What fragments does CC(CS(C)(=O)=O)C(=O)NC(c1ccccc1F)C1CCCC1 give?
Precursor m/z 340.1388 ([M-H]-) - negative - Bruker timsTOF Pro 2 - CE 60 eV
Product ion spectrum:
Product m/z	rel_int
63.9630	1.00
75.0250	0.02
78.9867	1.00
95.0312	0.05
146.0284	0.03
CCS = 179.0
